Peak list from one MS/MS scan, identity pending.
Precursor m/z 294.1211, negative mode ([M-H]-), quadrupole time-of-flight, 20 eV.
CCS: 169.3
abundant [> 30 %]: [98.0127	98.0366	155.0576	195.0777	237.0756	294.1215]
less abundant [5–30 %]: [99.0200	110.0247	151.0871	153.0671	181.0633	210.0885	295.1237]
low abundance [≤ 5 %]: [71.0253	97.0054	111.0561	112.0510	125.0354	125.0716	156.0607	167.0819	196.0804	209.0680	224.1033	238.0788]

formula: C12H17N5O4
smiles: C(C)(C)N1C(=O)CC(NC(=O)Cn2ncn(C)c2=O)C1=O
